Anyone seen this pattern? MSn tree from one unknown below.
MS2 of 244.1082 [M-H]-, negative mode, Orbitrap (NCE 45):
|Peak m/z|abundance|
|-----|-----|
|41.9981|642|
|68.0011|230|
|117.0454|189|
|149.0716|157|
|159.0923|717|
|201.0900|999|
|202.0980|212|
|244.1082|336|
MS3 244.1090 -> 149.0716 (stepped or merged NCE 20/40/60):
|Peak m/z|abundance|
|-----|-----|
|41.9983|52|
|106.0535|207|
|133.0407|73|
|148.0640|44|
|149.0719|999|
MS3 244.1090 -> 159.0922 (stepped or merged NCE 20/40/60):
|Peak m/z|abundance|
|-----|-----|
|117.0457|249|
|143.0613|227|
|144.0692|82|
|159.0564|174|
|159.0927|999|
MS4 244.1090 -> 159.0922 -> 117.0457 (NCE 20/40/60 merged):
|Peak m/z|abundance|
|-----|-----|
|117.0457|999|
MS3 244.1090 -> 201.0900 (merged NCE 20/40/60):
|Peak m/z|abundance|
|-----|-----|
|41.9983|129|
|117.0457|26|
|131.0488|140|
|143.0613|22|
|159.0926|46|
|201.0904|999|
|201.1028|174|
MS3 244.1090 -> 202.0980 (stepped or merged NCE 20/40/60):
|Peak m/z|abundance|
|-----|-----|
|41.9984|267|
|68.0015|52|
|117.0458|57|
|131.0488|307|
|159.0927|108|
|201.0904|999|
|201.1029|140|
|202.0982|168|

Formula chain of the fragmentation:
C13H14N3O2- -(C3H3NO2)-> C10H11N2- -(C3H6)-> C7H5N2-
C13H14N3O2- -(C2H3O)-> C11H11N3O-
C13H14N3O2- -(C2H2O)-> C11H12N3O-
Formula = C13H15N3O2
Class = Benzene and substituted derivatives / Anilides
Smiles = CC(=O)Nc1ccc(C2=NNC(=O)CC2C)cc1
